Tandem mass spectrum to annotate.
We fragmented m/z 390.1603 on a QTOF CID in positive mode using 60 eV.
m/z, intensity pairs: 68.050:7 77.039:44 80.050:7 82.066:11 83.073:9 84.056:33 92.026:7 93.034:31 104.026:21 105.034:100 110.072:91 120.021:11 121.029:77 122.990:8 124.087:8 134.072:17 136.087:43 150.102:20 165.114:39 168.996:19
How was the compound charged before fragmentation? [M+H]+
MS2 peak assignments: 168.996 C7H5O3S+; 165.114 C8H13N4+; 150.102 C8H12N3+; 136.087 C7H10N3+; 110.072 C5H8N3+; 105.034 C7H5O+; 84.056 C3H6N3+; 77.039 C6H5+
Which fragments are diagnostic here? 105.034 = benzoyl, 77.039 = phenyl
Elemental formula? C18H23N5O3S
Q: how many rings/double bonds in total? 10
Compound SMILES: C1CC1NC(=O)c1cccc(S(=O)(=O)N2CCCC(c3nncn3C)C2)c1
